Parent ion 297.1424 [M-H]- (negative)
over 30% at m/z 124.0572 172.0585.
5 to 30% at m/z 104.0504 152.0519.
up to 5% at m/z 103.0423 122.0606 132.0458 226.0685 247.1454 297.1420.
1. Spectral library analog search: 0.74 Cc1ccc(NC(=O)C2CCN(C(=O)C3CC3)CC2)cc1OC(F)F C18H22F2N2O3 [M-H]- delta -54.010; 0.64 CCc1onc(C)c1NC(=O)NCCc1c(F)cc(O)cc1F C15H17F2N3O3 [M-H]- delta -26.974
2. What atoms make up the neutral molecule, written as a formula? C15H20F2N2O2
3. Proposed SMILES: CCC1NCCC1C(=O)Nc1ccc(C)c(OC(F)F)c1
4. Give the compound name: N-[3-(difluoromethoxy)-4-methylphenyl]-2-ethylpyrrolidine-3-carboxamide
5. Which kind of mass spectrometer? Bruker timsTOF Pro 2
6. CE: 40 eV
7. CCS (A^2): 170.8
